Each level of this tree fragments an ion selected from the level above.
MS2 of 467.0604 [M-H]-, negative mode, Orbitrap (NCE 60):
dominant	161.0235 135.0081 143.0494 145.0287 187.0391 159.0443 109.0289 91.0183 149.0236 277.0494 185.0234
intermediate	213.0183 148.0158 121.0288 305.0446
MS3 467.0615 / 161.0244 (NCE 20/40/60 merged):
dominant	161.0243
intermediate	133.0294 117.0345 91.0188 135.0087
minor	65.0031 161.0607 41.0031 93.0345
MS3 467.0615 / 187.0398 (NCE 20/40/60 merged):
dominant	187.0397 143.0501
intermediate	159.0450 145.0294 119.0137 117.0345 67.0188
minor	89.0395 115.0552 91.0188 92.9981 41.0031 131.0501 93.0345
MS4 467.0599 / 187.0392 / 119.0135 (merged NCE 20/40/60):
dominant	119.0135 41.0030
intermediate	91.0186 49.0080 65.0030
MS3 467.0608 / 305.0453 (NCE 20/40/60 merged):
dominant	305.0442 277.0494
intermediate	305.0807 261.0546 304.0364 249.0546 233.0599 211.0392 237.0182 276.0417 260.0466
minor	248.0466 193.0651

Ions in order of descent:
C23H15O11-, minus C14H10O8 gives C9H5O3-
C23H15O11-, minus C12H8O8 gives C11H7O3-
State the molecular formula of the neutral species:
C23H16O11
Identify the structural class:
Organoheterocyclic compounds > Benzopyrans > 1-benzopyrans
Any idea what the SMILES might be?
O=C(O)c1cc(=O)c2c(OCC(O)COc3cccc4oc(C(=O)O)cc(=O)c34)cccc2o1
Title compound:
cromolyn
